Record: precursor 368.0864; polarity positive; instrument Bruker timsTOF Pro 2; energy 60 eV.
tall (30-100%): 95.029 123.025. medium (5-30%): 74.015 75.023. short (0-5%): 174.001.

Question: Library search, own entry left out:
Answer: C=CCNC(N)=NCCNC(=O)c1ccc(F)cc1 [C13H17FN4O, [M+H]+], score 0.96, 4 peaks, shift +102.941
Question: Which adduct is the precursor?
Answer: [M+H]+
Question: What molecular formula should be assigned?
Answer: C19H14FN3O2S
Question: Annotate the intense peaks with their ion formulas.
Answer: 123.025 C7H4FO+, 95.029 C6H4F+, 75.023 C6H3+
Question: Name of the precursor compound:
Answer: N-{4-[3-(cyanomethyl)-4-methoxyphenyl]-1,3-thiazol-2-yl}-2-fluorobenzamide
Question: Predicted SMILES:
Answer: COc1ccc(-c2csc(NC(=O)c3ccccc3F)n2)cc1CC#N
